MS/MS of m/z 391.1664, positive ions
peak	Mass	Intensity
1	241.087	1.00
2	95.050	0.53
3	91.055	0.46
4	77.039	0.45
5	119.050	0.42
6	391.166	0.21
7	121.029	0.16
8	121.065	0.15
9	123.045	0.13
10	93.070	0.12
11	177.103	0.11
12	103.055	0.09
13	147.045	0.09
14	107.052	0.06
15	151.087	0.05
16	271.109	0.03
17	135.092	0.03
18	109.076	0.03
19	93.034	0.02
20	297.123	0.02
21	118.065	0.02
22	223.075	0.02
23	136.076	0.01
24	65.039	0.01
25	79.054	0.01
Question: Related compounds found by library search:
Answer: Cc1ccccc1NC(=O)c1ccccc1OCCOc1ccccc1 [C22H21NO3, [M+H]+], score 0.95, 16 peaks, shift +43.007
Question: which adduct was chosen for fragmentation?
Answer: [M+H]+
Question: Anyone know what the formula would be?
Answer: C23H22N2O4
Question: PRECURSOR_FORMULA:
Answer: C23H23N2O4+
Question: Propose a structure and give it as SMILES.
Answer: CC(=O)Nc1ccc(NC(=O)c2ccccc2OCCOc2ccccc2)cc1
Question: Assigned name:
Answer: N-(4-acetamidophenyl)-2-(2-phenoxyethoxy)benzamide
Question: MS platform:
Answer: Bruker timsTOF Pro 2
Question: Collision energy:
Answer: stepped 20/40/60 eV
Question: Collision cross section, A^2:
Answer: 193.2
